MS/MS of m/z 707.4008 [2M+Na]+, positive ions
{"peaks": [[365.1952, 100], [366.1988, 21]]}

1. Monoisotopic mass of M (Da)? 342.2056
2. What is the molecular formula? C19H26N4O2
3. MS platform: Bruker timsTOF Pro 2
4. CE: 60 eV
5. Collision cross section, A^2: 278.7
